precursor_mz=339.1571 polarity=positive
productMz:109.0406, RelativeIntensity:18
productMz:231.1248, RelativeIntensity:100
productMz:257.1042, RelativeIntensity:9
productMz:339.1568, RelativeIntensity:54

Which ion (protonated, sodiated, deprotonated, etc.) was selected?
[M+H]+
exact_mass_neutral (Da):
338.1491
Molecular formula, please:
C17H18N6O2
Assign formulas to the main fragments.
257.1042 C13H13N4O2+; 231.1248 C12H15N4O+; 109.0406 C5H5N2O+
Structure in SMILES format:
Cc1[nH]ncc1C(=O)N1CCC(c2nc(-c3ccccn3)no2)CC1
Which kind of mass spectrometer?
Bruker timsTOF Pro 2
Which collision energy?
20 eV
CCS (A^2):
173.1
